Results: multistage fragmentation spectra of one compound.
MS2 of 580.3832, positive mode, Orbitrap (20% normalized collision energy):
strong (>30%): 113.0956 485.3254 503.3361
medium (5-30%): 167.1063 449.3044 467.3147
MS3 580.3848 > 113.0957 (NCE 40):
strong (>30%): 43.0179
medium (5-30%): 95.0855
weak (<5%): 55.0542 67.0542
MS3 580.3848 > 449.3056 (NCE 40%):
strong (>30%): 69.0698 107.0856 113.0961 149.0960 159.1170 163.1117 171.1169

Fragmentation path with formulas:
C32H54NO8+ -(C25H41NO7)-> C7H13O+
C32H54NO8+ -(C2H13NO5)-> C30H41O3+
Precursor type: [M+NH4]+. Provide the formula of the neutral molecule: C32H50O8. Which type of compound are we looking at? Cucurbitacins. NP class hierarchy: Terpenoids; Triterpenoids; Cucurbitane triterpenoids. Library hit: Cucurbitacin IIa. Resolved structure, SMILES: CC(=O)OC(C)(C)CCC(=O)C(C)(O)C1C(O)CC2(C)C3CC=C4C(CC(O)C(O)C4(C)C)C3(C)C(=O)CC12C. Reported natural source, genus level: Hemsleya.
